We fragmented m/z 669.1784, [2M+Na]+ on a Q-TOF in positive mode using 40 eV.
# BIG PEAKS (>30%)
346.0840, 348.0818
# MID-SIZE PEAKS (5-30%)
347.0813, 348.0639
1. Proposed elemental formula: C14H15ClFN5O
